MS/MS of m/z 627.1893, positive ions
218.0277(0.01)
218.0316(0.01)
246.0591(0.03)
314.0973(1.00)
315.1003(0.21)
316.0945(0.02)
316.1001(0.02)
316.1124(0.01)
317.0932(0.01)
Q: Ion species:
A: [2M+H]+
Q: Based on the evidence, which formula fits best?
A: C13H16FN3O3S
Q: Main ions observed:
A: 246.0591 C10H13FNO3S+
Q: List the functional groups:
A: methoxy, sulfonamide, benzene ring, imidazole, aryl fluoride
Q: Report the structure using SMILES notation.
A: COc1ccc(F)cc1S(=O)(=O)NCCCn1ccnc1
Q: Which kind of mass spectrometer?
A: Bruker timsTOF Pro 2
Q: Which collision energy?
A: 40 eV
Q: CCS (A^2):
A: 233.4
